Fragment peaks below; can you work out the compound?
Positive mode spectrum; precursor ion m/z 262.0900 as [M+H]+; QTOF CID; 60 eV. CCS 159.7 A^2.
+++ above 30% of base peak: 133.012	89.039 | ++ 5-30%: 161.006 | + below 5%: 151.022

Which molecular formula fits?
C14H15NO2S
Propose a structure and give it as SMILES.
O=C(c1ccc2sccc2c1)N1CCC(O)CC1
